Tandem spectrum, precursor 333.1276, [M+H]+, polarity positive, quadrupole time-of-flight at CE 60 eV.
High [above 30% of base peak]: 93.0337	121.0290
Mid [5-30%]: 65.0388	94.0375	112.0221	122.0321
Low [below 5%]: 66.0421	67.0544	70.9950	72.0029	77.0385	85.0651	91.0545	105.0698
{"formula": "C17H20N2O3S", "smiles": "n1c(C)csc1CNC(=O)c1cccc(OCC2CCCO2)c1"}
